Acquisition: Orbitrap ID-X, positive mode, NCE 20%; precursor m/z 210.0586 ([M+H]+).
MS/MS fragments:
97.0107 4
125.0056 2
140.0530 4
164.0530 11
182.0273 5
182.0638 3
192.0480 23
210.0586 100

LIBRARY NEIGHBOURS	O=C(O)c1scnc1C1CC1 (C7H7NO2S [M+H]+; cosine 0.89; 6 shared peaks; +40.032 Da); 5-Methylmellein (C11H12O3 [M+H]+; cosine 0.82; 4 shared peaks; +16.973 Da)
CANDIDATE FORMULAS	C8H5F2N5 (+0.1 ppm), C10H11NO2S (+1.3 ppm), C7H12FNO3S (-4.2 ppm)
FORMULA	C10H11NO2S
FRAGMENTS	192.0480 C10H10NOS+, 182.0273 C8H8NO2S+, 164.0530 C9H10NS+
SMILES	O=C(O)c1sc(C2CC2)nc1C1CC1
